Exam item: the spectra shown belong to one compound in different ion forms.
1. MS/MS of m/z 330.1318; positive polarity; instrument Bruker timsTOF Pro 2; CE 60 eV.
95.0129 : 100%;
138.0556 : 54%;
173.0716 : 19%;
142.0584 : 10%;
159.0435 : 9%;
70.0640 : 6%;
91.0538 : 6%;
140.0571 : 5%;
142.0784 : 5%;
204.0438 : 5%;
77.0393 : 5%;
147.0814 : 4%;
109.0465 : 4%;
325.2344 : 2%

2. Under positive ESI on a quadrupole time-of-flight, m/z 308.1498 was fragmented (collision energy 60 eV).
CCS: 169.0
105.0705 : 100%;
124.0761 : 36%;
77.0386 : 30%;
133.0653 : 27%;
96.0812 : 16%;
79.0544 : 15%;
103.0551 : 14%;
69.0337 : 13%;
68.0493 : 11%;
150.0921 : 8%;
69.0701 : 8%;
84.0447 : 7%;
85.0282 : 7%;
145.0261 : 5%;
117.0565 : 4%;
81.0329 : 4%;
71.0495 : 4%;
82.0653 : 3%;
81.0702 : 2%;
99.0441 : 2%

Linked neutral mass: 307.1426 from 330.1318 as [M+Na]+; 307.1425 from 308.1498 as [M+H]+
Formula: C16H21NO5
Fragments: from the [M+H]+ precursor, 133.0653 C9H9O+, 124.0761 C7H10NO+, 105.0705 C8H9+, 96.0812 C6H10N+, 77.0386 C6H5+
Smiles: COC(=O)C(C)(COc1ccccc1)NC(=O)C1CCOC1
